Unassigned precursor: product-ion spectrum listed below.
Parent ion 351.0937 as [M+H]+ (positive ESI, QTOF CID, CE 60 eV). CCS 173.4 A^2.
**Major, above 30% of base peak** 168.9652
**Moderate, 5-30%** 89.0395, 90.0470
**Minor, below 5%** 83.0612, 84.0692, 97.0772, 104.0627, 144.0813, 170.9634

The [M+H]+ assignment implies a neutral mass of 351.0937 - 1.0073 = 350.0864 Da.
Allowing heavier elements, C14H19BrN6 fits at +2.8 ppm (RDBE 8).
Consistent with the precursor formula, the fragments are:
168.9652 C7H6Br+, loss of C7H14N6
90.0470 C7H6+, loss of C7H14BrN6
89.0395 C7H5+, loss of C7H15BrN6
Annotated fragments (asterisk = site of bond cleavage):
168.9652 *Cc1ccc(Br)cc1
90.0470 *Cc1ccc(*)cc1
89.0395 *Cc1ccc(*)cc1
Everything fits Cn1nnc(CN2CCN(Cc3ccc(Br)cc3)CC2)n1, a C14H19BrN6 molecule.
